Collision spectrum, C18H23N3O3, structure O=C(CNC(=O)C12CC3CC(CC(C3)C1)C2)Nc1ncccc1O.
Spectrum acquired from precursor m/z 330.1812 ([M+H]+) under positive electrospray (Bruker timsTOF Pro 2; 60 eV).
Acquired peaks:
77.0387 : 0.07 | 79.0546 : 0.11 C6H7+ | 81.0701 : 0.04 C6H9+ | 91.0546 : 0.04 | 93.0447 : 0.03 C5H5N2+ | 93.0701 : 0.17 C7H9+ | 94.0293 : 0.04 C5H4NO+ | 107.0860 : 0.12 C8H11+ | 111.0557 : 0.21 C5H7N2O+ | 135.1174 : 1.00 C10H15+
CCS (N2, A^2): 183.8
